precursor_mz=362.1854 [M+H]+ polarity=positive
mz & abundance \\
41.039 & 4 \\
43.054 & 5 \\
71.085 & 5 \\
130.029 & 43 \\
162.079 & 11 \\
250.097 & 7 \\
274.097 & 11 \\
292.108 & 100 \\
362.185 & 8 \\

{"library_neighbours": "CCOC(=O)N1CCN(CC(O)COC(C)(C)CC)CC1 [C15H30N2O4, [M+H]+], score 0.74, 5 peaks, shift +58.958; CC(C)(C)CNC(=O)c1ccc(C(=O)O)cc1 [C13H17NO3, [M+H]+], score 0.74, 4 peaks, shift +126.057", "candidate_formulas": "C22H23N3O2 (-2.5 ppm), C15H28F4NO2P (-3.5 ppm), C18H19N9 (+4.9 ppm); 27 CHNOPSFCl formulas within 5 ppm", "formula": "C22H23N3O2", "fragments": "292.108 C17H14N3O2+; 274.097 C17H12N3O+; 250.097 C15H12N3O+; 162.079 C9H10N2O+; 130.029 C8H4NO+; 71.085 C5H11+; 43.054 C3H7+; 41.039 C3H5+", "groups": "amide; lactam; nitrile; benzene ring", "smiles": "c1cc(C(=O)Nc2ccc3c(c2)CCC(=O)N3CCC(C)C)ccc1C#N", "instrument": "Orbitrap ID-X", "collision_energy": "NCE 45"}
